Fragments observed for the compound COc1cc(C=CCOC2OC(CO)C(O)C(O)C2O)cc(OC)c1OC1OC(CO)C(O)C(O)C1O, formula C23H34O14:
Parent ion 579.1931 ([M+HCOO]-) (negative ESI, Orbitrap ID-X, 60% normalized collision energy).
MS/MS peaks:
[44.9978]=24
[59.0135]=100
[71.0135]=46
[85.0291]=9
[89.0241]=27
[101.0241]=18
[113.0240]=15
[119.0348]=8
